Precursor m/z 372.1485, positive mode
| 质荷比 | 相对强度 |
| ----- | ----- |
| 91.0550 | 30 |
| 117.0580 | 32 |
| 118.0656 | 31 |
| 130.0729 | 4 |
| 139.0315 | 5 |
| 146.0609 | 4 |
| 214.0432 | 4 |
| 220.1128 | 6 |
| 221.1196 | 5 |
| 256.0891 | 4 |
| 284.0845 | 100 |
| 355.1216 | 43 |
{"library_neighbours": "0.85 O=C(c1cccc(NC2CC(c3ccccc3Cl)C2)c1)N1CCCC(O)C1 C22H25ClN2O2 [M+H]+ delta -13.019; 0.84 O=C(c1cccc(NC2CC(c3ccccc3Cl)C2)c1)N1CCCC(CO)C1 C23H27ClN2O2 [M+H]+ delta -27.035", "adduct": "[M+H]+", "formula": "C20H22ClN3O2", "fragments": "355.1216 C20H20ClN2O2+, 284.0845 C17H15ClNO+, 118.0656 C8H8N+, 117.0580 C8H7N+, 91.0550 C7H7+", "diagnostic_ions": "91.0550 = benzyl/tropylium", "smiles": "c1cccc(Cl)c1C1CC(Nc2cccc(C(=O)NCCC(N)=O)c2)C1", "instrument": "Bruker timsTOF Pro 2", "collision_energy": "stepped 20/40/60 eV", "ccs": "201.1"}
